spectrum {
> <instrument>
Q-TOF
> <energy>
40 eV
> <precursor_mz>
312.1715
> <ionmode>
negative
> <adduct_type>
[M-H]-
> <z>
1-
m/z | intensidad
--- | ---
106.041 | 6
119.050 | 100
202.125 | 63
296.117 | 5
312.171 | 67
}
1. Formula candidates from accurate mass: C18H23N3O2 (-0.8 ppm), C10H25ClFN7O (-1.7 ppm), C13H23F4N3O (+3.4 ppm), C11H20FN9O (+4.1 ppm), C12H25F2N3O4 (-8.1 ppm); 25 CHNOPSFCl formulas within 10 ppm
2. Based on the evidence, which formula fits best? C18H23N3O2
3. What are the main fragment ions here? 202.125 C13H16NO-, 119.050 C8H7O-, 106.041 C5H4N3-
4. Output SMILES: COc1ccc(CCC2CCN(C(=O)c3cc[nH]n3)CC2)cc1
5. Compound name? 4-[2-(4-methoxyphenyl)ethyl]-1-(1H-pyrazole-3-carbonyl)piperidine
